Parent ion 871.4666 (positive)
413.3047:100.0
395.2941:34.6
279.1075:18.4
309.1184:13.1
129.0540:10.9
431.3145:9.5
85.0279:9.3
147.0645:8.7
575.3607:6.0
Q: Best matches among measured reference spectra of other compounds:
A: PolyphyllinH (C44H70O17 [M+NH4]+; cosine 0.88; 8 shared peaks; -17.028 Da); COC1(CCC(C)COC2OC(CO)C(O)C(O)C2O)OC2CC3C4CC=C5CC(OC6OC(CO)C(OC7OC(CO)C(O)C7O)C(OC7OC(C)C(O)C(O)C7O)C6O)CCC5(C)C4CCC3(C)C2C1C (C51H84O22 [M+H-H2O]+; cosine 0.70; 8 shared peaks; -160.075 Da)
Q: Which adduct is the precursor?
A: [M+H]+
Q: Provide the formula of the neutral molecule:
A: C44H70O17
Q: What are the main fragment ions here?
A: 413.3047 C27H41O3+, 395.2941 C27H39O2+, 129.0540 C6H9O3+
Q: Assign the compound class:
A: Lipids and lipid-like molecules > Steroids and steroid derivatives
Q: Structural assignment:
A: CC1CCC2(OC1)OC1CC3C4CC=C5CC(OC6OC(CO)C(OC7OCC(O)C(O)C7O)C(O)C6OC6OC(C)C(O)C(O)C6O)CCC5(C)C4CCC3(C)C1(O)C2C
Q: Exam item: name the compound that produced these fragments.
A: 17-Hydroxy sprengerinin C
Q: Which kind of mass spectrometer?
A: Orbitrap ID-X
Q: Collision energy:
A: 15% (normalized)
